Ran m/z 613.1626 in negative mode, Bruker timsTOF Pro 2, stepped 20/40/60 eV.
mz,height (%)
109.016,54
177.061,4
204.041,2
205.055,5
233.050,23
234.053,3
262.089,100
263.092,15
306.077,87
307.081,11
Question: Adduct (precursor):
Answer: [2M-H]-
Question: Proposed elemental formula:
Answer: C15H14FNO5
Question: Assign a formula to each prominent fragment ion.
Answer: 262.089 C14H13FNO3-
Question: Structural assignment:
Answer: Fc1cc(CNC(=O)c2ccc(C(=O)O)o2)ccc1OCC
